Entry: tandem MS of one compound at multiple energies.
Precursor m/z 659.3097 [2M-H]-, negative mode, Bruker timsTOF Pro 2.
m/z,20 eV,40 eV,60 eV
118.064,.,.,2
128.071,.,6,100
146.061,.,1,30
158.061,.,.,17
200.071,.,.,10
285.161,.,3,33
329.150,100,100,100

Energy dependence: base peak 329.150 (C18H21N2O4-) at low CE -> 128.071 (C6H10NO2-) at high CE.
Q: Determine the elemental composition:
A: C18H22N2O4
Q: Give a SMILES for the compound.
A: CC1(C(=O)O)CCN(C(=O)CCC2Cc3ccccc3NC2=O)C1
